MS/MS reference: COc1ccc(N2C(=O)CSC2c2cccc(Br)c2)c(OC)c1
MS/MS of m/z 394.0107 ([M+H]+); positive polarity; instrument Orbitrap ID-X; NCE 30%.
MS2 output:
mz 320.0280 abund 100 C15H15BrNO2+
mz 194.0812 abund 25 C10H12NO3+
mz 163.0628 abund 21 C9H9NO2+
mz 134.0185 abund 11 C8H6S+
mz 162.0551 abund 6 C9H8NO2+
mz 166.0864 abund 4 C9H12NO2+
mz 240.9318 abund 4 C9H6BrOS+
mz 151.0627 abund 3 C8H9NO2+
mz 179.0580 abund 2 C9H9NO3+
mz 164.0703 abund 2 C9H10NO2+
